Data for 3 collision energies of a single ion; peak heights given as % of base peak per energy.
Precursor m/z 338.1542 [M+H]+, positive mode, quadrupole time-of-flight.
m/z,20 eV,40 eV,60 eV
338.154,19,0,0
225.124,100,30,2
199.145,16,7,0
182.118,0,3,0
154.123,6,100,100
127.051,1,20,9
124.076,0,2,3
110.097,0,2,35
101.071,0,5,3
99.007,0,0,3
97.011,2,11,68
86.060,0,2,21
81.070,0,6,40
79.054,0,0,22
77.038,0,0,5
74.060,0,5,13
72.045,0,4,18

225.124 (C11H17N2O3+) rules the low-energy spectrum, and 154.123 (C9H16NO+) rules the high-energy one.
fragments: 225.124 C11H17N2O3+, 199.145 C10H19N2O2+, 154.123 C9H16NO+, 127.051 C5H7N2O2+, 110.097 C7H12N+, 97.011 C5H5S+, 86.060 C4H8NO+, 81.070 C6H9+
formula: C16H23N3O3S
smiles: c1csc(CNC(=O)NC(=O)CN2CCOC3CCCCC32)c1
